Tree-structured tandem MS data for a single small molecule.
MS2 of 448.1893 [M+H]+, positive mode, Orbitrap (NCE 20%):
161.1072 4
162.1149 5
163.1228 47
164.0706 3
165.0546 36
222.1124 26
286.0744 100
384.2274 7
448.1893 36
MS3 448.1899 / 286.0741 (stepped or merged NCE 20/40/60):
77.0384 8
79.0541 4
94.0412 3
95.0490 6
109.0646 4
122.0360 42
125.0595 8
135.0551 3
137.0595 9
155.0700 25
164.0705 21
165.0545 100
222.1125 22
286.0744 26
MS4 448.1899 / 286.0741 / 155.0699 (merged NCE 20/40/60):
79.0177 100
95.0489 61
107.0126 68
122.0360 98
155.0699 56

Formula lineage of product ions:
C22H30N3O5S+, minus C10H14N2 gives C12H16NO5S+
formula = C22H29N3O5S
smiles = C(=O)(NCCCS(=O)(=O)N1CCN(c2ccccc2)CC1)c1cc(OC)cc(OC)c1
